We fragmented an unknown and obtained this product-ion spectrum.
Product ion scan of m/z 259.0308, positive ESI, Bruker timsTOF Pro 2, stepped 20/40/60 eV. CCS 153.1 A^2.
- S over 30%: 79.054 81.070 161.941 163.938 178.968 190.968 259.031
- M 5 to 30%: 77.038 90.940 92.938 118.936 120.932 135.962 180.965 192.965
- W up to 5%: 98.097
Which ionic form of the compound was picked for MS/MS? [M+H-CH3OH]+. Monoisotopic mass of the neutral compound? 290.0492. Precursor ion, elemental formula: C10H12ClN2O2S+. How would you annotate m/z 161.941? C4HClNO2S+. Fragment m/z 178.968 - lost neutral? C6H8. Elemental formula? C11H15ClN2O3S. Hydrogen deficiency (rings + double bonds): 5. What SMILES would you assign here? C(=O)(NCC1(OC)CCCC1)c1snc(O)c1Cl.
